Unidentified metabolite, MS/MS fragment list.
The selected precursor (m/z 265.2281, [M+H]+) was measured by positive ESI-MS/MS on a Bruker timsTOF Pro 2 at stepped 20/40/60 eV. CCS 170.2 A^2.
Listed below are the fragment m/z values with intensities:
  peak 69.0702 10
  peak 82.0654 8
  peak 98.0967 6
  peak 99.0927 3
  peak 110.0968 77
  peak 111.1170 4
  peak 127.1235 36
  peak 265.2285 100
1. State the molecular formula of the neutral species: C16H28N2O
2. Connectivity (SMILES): O=C(CC1CCCCCC1)N1CCC2(CCCN2)C1
